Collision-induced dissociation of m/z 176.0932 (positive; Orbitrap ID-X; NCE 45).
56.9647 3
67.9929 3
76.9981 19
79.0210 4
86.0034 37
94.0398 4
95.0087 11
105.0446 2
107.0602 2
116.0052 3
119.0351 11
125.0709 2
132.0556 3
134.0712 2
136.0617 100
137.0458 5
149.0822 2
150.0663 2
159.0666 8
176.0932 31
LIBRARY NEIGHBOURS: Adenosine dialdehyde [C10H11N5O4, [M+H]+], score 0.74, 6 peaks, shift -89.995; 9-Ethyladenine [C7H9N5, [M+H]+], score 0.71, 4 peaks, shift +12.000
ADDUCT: [M+H]+
CANDIDATE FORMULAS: C8H9N5 (+0.7 ppm)
FORMULA: C8H9N5
FRAGMENTS: 159.0666 C8H7N4+, 136.0617 C5H6N5+, 119.0351 C5H3N4+
CLASS: Imidazopyrimidines / Purines and purine derivatives
SMILES: CC=Cn1cnc2c(N)ncnc21
NAME: (Z)-9-Propenyladenine
